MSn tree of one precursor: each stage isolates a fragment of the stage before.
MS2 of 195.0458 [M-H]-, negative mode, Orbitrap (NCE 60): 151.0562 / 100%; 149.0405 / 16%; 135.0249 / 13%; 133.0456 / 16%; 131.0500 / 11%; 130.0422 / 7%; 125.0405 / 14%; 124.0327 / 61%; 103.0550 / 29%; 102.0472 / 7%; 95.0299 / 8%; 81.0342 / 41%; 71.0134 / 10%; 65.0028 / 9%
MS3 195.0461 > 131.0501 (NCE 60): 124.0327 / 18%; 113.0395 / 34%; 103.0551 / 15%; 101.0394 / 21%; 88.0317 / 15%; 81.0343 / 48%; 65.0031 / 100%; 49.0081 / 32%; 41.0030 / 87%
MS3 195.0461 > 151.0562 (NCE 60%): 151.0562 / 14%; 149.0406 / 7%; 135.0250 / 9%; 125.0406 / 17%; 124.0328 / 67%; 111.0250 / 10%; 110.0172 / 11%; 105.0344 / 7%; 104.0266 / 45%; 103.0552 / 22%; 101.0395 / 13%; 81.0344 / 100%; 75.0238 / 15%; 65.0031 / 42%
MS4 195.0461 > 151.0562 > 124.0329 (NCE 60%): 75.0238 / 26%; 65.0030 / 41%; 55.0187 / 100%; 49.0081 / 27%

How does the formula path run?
C10H8FO3- -(CHFO2)-> C9H7O-
C10H8FO3- -(CO2)-> C9H8FO- -(C2H3)-> C7H5FO-
1. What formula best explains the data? C10H9FO3
2. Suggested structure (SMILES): O=C(O)C1CCc2ccc(F)cc2O1
